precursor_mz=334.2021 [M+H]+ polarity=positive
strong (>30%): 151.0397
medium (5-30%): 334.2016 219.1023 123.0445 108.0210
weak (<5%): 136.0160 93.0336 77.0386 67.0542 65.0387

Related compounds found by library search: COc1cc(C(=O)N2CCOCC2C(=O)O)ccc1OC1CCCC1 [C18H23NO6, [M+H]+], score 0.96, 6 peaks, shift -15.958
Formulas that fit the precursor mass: C12H24F5N5 (-1.1 ppm), C20H23N5 (-1.6 ppm), C19H27NO4 (+2.4 ppm), C17H29F2NOS (+3.1 ppm), C17H24FN5O (-5.0 ppm); 21 CHNOPSFCl formulas within 10 ppm
Give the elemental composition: C19H27NO4
Give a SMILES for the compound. COc1cc(C(=O)N2CCC(OC)CC2)ccc1OC1CCCC1
Instrument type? Bruker timsTOF Pro 2
CE: stepped 20/40/60 eV
CCS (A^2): 188.1
